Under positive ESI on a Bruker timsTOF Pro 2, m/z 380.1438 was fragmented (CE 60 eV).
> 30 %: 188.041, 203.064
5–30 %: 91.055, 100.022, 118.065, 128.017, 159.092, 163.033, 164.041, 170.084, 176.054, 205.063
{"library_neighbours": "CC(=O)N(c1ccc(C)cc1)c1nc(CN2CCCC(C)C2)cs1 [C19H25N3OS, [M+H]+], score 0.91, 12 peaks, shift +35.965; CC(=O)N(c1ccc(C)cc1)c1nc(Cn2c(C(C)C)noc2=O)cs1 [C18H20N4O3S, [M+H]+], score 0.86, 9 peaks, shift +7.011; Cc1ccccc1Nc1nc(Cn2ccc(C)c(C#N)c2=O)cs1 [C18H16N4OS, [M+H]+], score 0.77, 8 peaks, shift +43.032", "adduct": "[M+H]+", "formula": "C21H21N3O2S", "precursor_ion": "C21H22N3O2S+", "rdbe": "13", "groups": "amide; aniline nitrogen; benzene ring; thiazole", "smiles": "CC(=O)N(c1ccc(C)cc1)c1nc(CN2CCOc3ccccc32)cs1"}
